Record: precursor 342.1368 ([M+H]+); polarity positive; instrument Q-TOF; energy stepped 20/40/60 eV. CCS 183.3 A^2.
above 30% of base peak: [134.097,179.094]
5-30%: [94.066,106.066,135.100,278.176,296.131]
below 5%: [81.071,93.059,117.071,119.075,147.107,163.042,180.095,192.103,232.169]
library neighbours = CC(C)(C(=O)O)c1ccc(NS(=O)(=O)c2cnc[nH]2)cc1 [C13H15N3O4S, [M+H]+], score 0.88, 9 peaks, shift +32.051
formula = C16H23NO5S
precursor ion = C16H24NO5S+
fragments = 296.131 C15H22NO3S+, 134.097 C9H12N+, 119.075 C5H13NS+, 117.071 C9H9+, 94.066 C6H8N+, 93.059 C6H7N+
smiles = CC(C)(C(=O)O)c1ccc(NS(=O)(=O)CC2CCCCO2)cc1
name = 2-methyl-2-{4-[(oxan-2-yl)methanesulfonamido]phenyl}propanoic acid
